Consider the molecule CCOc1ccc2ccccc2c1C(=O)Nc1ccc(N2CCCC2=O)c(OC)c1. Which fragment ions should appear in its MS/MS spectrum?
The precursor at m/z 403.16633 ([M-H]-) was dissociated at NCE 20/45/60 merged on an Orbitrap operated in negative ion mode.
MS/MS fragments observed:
Mz <- c(143.04936, 403.16534, 190.07376, 375.13378, 205.09707)
relInt <- c(100, 97, 38, 32, 26)
